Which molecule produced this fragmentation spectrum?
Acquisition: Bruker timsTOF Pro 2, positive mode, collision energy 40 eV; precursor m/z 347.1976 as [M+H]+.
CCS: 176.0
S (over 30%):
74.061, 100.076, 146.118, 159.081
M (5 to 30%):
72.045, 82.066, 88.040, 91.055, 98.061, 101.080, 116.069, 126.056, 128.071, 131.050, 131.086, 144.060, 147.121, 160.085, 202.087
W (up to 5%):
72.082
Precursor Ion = C19H27N2O4+
Fragments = 159.081 C11H11O+, 146.118 C7H16NO2+, 100.076 C5H10NO+
Formula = C19H26N2O4
Rdbe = 8
Name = 2-(ethoxymethyl)-N-[2-(2-methyl-1-benzofuran-3-yl)ethyl]morpholine-4-carboxamide
Smiles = CCOCC1CN(C(=O)NCCc2c(C)oc3ccccc23)CCO1
